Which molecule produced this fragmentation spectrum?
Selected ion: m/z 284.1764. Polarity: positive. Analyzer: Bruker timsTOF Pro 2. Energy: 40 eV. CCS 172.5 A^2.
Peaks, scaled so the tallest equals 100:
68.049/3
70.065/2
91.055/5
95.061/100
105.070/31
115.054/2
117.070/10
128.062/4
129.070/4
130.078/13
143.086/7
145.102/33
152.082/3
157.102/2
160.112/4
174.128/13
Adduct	[M+H]+
Precursor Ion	C17H22N3O+
Fragments	174.128 C12H16N+, 145.102 C11H13+, 130.078 C10H10+, 105.070 C8H9+, 95.061 C5H7N2+
Formula	C17H21N3O
Groups	amide; benzene ring; pyrrolidine; pyrazole
Smiles	Cc1cnn(CC(=O)N2CCC(c3ccccc3C)C2)c1
